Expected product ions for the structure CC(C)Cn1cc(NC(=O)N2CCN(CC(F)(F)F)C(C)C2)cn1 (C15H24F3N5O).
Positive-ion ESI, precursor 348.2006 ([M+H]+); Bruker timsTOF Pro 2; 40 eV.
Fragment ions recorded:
LARGE (30-100%):
110.036 [C4H4N3O+]; 166.098 [C8H12N3O+]
MEDIUM (5-30%):
183.111 [C7H14F3N2+]; 126.053 [C4H7F3N+]
